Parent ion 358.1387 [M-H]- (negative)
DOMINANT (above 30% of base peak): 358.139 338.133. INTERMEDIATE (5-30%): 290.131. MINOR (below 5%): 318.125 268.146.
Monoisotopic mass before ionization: 359.1457. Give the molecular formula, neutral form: C16H20F3N3O3. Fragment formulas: 338.133 C16H18F2N3O3-, 290.131 C15H17FN3O2-. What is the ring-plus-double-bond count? 7. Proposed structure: CCN(CC(C)OC)C(=O)c1ccc2c(c1)[nH]c(=O)n2CC(F)(F)F. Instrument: Bruker timsTOF Pro 2. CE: 20 eV. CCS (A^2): 182.8.
